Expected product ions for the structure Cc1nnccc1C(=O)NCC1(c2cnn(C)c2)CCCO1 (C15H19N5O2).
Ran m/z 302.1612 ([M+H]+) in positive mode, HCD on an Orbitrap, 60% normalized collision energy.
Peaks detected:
MZ: [95.060, 121.039, 93.044, 109.039, 65.038, 94.052, 66.033, 135.091, 83.060, 109.076, 138.066, 151.086, 94.065, 123.055, 148.050, 137.071]
abundance: [100, 63, 48, 46, 34, 32, 26, 20, 18, 17, 15, 13, 13, 12, 11, 11]
